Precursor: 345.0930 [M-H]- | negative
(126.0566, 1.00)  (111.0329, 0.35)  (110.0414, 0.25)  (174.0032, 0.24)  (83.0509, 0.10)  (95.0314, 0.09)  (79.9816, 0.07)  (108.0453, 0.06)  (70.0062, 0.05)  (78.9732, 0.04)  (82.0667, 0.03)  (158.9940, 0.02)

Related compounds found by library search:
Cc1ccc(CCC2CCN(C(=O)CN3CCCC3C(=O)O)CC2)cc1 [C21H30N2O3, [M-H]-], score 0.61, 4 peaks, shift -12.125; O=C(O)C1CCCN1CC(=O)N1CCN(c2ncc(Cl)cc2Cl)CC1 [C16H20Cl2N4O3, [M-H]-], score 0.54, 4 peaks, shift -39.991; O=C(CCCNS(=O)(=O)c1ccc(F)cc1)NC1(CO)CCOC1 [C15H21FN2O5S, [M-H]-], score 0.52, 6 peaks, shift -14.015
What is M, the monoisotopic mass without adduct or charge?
346.0999
Formula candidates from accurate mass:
C14H19FN2O5S (+1.2 ppm), C17H24ClFS2 (+3.1 ppm), C9H20ClFN6O3S (+3.6 ppm), C14H16F2N2O6 (+7.6 ppm); 93 CHNOPSFCl formulas within 10 ppm
State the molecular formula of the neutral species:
C14H19FN2O5S
Precursor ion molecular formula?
C14H18FN2O5S-
Major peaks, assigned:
174.0032 C6H5FNO2S-, 126.0566 C6H8NO2-, 111.0329 C5H5NO2-, 95.0314 C6H4F-, 83.0509 C5H7O-
Unsaturation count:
6
Structure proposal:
COC(=O)C(C)(C)NC(=O)CCNS(=O)(=O)c1ccc(F)cc1
Instrument:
Bruker timsTOF Pro 2
Collision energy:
60 eV
CCS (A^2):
176.8
